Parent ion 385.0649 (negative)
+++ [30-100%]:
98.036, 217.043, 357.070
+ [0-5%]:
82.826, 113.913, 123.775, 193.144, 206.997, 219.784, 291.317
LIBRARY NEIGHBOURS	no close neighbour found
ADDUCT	[M+HCOO]-
FORMULA	C13H16N4O3S2
FRAGMENTS	98.036 C3H4N3O-
NAME	(1-{1-[4-(methylsulfanyl)benzenesulfonyl]azetidin-3-yl}-1H-1,2,3-triazol-4-yl)methanol
SMILES	CSc1ccc(S(=O)(=O)N2CC(n3cc(CO)nn3)C2)cc1
INSTRUMENT	Bruker timsTOF Pro 2
COLLISION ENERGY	stepped 20/40/60 eV
CCS	177.0
